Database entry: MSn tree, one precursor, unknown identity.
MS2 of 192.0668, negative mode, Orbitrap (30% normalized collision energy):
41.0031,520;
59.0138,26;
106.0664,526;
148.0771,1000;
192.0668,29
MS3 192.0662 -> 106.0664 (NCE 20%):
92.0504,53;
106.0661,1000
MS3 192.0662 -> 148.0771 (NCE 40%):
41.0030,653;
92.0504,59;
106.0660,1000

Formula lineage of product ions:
C10H10NO3- -(C3H2O3)-> C7H8N-
C10H10NO3- -(CO2)-> C9H10NO-
The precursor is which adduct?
[M-H]-
Chemical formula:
C10H11NO3
Structure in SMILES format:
CC(=O)N(C)c1ccc(C(=O)O)cc1
